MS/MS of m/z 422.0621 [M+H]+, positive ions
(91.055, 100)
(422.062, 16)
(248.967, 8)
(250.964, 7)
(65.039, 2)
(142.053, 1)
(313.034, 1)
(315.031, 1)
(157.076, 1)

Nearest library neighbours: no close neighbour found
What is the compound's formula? C20H16BrN5O
Main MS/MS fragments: 248.967 C10H6BrN2O+, 91.055 C7H7+
Which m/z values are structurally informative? 91.055 = benzyl/tropylium
Sum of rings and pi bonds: 15
functional_groups: amide; benzene ring; pyrazole; aryl bromide
Molecule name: N-(1-benzyl-1H-pyrazol-4-yl)-1-(4-bromophenyl)-1H-pyrazole-4-carboxamide
Molecular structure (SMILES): c1nn(-c2ccc(Br)cc2)cc1C(=O)Nc1cnn(Cc2ccccc2)c1
Instrument: Bruker timsTOF Pro 2
Collision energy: 20/40/60 eV combined
CCS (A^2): 206.9
